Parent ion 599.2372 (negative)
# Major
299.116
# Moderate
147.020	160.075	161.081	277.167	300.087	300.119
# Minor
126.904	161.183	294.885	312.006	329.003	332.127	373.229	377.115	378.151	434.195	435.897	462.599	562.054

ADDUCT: [2M-H]-
FORMULA: C15H16N4O3
FRAGMENTS: 299.116 C15H15N4O3-; 160.075 C10H10NO-
SMILES: Cn1cc(CN(C(=O)c2ccc(C(=O)O)cc2)C2CC2)nn1
INSTRUMENT: Bruker timsTOF Pro 2
COLLISION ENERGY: stepped 20/40/60 eV
CCS: 259.1
